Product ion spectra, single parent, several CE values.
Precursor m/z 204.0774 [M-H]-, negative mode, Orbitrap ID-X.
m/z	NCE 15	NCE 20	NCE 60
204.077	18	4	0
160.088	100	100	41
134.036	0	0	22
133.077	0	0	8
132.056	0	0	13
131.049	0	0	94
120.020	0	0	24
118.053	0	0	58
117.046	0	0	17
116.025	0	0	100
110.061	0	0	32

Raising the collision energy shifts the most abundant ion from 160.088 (C9H10N3-) to 116.025 (C6H2N3-).
1. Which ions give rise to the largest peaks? 160.088 C9H10N3-; 134.036 C6H4N3O-; 132.056 C7H6N3-; 131.049 C7H5N3-; 117.046 C7H5N2-; 116.025 C6H2N3-
2. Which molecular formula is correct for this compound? C10H11N3O2
3. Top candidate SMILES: CCn1ncc2c(C(=O)O)cc(C)nc21
